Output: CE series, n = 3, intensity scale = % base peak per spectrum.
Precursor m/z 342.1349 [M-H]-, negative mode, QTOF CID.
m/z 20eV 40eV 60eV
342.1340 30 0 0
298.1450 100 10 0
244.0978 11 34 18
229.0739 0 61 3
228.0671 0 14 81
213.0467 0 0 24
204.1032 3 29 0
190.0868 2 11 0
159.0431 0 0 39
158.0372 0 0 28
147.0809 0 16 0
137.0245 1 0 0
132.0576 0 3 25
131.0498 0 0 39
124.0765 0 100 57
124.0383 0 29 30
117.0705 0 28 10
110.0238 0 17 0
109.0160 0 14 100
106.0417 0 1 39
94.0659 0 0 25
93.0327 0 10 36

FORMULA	C19H21NO5
SMILES	COc1cccc(C2CC2C(=O)N(C)Cc2cc(C(=O)O)c(C)o2)c1
